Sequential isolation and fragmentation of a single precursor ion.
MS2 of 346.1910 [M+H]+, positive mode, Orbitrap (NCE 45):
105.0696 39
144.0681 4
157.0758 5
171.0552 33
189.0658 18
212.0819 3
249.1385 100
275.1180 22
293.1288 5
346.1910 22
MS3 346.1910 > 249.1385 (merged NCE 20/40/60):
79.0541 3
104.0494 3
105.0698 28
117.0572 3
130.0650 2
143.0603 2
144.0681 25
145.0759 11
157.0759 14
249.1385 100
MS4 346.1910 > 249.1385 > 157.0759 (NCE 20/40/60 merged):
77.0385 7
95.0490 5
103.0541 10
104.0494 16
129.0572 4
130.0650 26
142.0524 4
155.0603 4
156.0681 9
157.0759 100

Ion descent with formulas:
C22H24N3O+ -(C5H7NO)-> C17H17N2+ -(C7H8)-> C10H9N2+
formula	C22H23N3O
smiles	Cc1ccccc1Cn1cc(-c2ccncc2)cc1C(=O)NCC1CC1
name	N-(CYCLOPROPYLMETHYL)-1-[(2-METHYLPHENYL)METHYL]-4-(PYRIDIN-4-YL)-1H-PYRROLE-2-CARBOXAMIDE
